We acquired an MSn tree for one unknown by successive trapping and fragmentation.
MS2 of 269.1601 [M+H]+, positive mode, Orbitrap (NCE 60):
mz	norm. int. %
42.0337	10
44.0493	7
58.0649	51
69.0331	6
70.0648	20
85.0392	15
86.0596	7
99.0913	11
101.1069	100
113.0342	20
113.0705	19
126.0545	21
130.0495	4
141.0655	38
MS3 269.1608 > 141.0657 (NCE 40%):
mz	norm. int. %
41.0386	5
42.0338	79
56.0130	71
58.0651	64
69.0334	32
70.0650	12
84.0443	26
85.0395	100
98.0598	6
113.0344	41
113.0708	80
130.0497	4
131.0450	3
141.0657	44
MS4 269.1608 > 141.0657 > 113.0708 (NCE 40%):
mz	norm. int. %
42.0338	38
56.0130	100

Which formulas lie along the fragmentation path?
C12H21N4O3+ -(C6H12N2O)-> C6H9N2O2+ -(CO)-> C5H9N2O+
Formula: C12H20N4O3
Smiles: C(CCN1C(=O)CNC1=O)C(=O)N1CCN(C)CC1
